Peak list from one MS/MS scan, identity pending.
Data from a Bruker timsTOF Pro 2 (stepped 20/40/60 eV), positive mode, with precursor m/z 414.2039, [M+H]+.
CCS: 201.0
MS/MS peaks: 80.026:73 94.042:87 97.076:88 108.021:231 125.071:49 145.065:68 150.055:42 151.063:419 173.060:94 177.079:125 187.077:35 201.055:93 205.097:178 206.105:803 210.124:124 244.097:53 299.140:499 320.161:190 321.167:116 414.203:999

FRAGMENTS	299.140 C17H19N2O3+; 206.105 C11H14N2O2+; 151.063 C8H9NO2+
FORMULA	C22H27N3O5
SMILES	O=C(CN1CCN(C(=O)c2ccc(COc3ccccc3)o2)CC1)N1CCOCC1
NAME	1-(morpholin-4-yl)-2-{4-[5-(phenoxymethyl)furan-2-carbonyl]piperazin-1-yl}ethan-1-one
